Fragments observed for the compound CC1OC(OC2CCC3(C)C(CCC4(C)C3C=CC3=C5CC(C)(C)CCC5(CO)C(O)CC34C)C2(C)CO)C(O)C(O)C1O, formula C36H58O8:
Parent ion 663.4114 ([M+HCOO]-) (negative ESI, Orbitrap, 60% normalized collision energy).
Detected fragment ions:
59.0132; 100 | 44.9976; 62 | 85.0288; 31 | 71.0132; 17 | 101.0237; 15 | 89.0237; 9 | 73.0288; 7 | 99.0445; 7 | 145.0498; 6 | 97.0288; 6 |
69.0340; 4 | 159.0302; 4 | 133.0511; 4 | 87.0083; 3
